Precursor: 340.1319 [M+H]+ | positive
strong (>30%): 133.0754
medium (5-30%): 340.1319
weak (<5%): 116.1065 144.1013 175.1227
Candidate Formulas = C14H23ClFNO5 (-0.8 ppm), C15H21N3O4S (-1.9 ppm), C13H15F2N7O2 (-2.7 ppm); 28 CHNOPSFCl formulas within 5 ppm
Formula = C15H21N3O4S
Precursor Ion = C15H22N3O4S+
Smiles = CC1CN(C(=O)CN2c3ccccc3N(C)S2(=O)=O)CC(C)O1
Instrument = Orbitrap ID-X
Collision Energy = NCE 20
